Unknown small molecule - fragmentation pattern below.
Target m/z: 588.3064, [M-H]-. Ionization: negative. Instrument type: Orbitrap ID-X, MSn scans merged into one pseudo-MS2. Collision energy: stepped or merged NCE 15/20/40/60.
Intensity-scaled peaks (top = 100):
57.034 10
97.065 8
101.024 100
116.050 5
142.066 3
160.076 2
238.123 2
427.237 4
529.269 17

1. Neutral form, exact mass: 589.3152
2. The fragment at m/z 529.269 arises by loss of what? C2H5NO
3. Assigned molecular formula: C34H43N3O6
4. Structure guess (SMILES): C1=C(C)C(O)C(O)C(NC(C)=O)CC(=O)C23C(=O)NC(Cc4c[nH]c5ccccc45)C2C(C)=C(C)C(O)C3C=CCC1C
